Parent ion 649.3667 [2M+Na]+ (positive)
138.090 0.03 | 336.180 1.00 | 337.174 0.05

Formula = C17H23N5O
Fragments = 336.180 C17H23N5NaO+
Rdbe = 9
Smiles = Cn1ncnc1CNC(=O)NC1(Cc2ccccc2)CCCC1
Name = 1-(1-benzylcyclopentyl)-3-[(1-methyl-1H-1,2,4-triazol-5-yl)methyl]urea
Instrument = Bruker timsTOF Pro 2
Collision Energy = 20/40/60 eV combined
